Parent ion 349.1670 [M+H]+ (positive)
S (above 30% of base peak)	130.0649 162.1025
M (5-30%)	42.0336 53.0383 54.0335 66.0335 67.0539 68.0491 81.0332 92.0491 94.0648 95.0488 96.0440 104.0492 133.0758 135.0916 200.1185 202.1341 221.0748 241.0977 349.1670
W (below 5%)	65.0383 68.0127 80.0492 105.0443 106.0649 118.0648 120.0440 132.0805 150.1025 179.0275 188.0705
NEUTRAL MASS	348.1586
CANDIDATE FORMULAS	C20H20N4O2 (+3.2 ppm), C14H22F2N4O4 (-3.4 ppm), C10H18F2N10O2 (+4.3 ppm); 31 CHNOPSFCl formulas within 5 ppm
FORMULA	C20H20N4O2
FRAGMENTS	162.1025 C9H12N3+; 133.0758 C8H9N2+; 130.0649 C9H8N+; 68.0491 C4H6N+; 67.0539 C5H7+
SMILES	Cc1cc(N2CC3C(=O)N(c4ccccc4)C(=O)C3C2)nc(C2CC2)n1
INSTRUMENT	Orbitrap ID-X
COLLISION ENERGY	NCE 75
